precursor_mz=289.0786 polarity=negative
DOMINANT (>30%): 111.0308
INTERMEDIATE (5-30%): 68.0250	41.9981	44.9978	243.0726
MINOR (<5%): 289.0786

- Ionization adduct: [M+HCOO]-
- Candidate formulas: C8H12N4O5 (-1.5 ppm), C7H18FN2O2PS (-2.7 ppm), C8H18ClFN2OS (-3.5 ppm), C9H13FN4OS (+4.0 ppm); 10 CHNOPSFCl formulas within 5 ppm
- Molecular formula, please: C8H12N4O5
- Count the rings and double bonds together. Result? 5
- Ontology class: Triazole ribonucleosides and ribonucleotides
- Can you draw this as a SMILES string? OCC1OC(n2cnc(C(N)=O)n2)C(O)C1O
- Structure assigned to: ribavirin
- Reported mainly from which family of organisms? Trichocomaceae
- Which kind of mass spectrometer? Orbitrap ID-X
- CE: stepped or merged NCE 15/20/60
